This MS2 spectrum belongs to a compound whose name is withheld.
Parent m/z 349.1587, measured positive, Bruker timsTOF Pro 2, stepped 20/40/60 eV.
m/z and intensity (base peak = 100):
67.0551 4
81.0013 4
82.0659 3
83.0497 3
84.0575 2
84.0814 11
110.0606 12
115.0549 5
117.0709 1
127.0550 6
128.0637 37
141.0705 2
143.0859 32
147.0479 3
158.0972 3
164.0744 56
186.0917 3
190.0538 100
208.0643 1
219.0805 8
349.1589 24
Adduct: [M+H]+. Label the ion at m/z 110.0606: C6H8NO+. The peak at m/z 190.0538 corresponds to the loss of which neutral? C11H13N. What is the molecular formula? C18H24N2O3S. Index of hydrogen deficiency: 8. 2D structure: CS(=O)(=O)CC1CCN(C(=O)NCC2C3Cc4ccccc4C23)C1.
